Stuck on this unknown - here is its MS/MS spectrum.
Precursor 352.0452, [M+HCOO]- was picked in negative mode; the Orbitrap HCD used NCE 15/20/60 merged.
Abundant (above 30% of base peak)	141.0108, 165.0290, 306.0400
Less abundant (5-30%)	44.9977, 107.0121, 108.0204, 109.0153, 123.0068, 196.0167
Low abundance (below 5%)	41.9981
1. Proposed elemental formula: C12H10ClN5O3
2. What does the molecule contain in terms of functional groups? aniline nitrogen, benzene ring, aryl chloride
3. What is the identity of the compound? 4-{5-[(4-chloro-2-methylphenoxy)methyl]-1,2,4-oxadiazol-3-yl}-1,2,5-oxadiazol-3-amine
4. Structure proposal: Cc1cc(Cl)ccc1OCc1nc(-c2nonc2N)no1
